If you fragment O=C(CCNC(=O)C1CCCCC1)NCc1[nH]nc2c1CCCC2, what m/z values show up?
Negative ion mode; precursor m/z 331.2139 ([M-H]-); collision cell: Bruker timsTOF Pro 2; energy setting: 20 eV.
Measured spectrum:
331.214	80	C18H27N4O2-
204.115	87	C11H14N3O-
197.130	100	C10H17N2O2-
179.120	2	C10H15N2O-
126.093	26	C7H12NO-
70.031	3	C3H4NO-
Collision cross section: 183.7
